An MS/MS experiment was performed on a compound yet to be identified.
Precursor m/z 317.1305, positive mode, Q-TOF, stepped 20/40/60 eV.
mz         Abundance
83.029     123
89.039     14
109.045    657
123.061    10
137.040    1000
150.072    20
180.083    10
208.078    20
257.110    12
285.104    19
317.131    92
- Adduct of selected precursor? [M+H]+
- Monoisotopic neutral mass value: 316.1223
- What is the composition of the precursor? C17H18FN2O3+
- Which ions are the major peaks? 137.040 C8H6FO+, 109.045 C7H6F+
- Propose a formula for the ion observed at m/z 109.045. C7H6F+
- Assign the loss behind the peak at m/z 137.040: C9H12N2O2
- Characteristic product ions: 109.045 = fluorobenzyl
- Chemical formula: C17H17FN2O3
- RDBE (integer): 10
- Substructure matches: ester, amide, methoxy, benzene ring, pyridine, aryl fluoride
- Which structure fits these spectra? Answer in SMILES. Cc1cc(F)cc(C(=O)N(CC(=O)OC)c2cccc(C)n2)c1
